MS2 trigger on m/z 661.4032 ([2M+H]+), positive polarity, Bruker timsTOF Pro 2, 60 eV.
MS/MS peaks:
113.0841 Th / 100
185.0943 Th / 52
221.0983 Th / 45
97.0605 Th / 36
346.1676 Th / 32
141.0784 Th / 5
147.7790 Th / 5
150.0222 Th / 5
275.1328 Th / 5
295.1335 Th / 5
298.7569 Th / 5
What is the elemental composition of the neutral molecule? C16H30N2O3S. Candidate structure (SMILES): CC(=O)N(CC1CCCN1S(=O)(=O)CCC(C)(C)C)C1CC1.
